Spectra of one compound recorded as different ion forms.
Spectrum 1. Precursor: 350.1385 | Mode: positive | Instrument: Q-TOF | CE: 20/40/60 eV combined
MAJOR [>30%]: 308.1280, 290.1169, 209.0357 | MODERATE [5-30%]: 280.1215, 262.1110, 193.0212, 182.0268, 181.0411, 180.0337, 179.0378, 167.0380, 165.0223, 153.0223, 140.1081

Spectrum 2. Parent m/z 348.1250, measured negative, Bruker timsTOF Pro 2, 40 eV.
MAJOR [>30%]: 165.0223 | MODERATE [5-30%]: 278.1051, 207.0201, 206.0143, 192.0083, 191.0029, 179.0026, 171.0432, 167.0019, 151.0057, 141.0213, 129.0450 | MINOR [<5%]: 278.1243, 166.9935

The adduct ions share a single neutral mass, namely 349.1312 from 350.1385 as [M+H]+, 349.1323 from 348.1250 as [M-H]-.
- Elemental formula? C16H20ClN5O2
- Fragment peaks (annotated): from the [M+H]+ precursor, 308.1280 C14H19ClN5O+; 290.1169 C14H17ClN5+; 167.0380 C8H8ClN2+; 165.0223 C8H6ClN2+; 153.0223 C7H6ClN2+
- Translate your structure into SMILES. CC(=O)Nc1ccc(Cl)cc1NC(=O)c1cn(CCC(C)C)nn1
- What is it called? N-(5-chloro-2-acetamidophenyl)-1-(3-methylbutyl)-1H-1,2,3-triazole-4-carboxamide
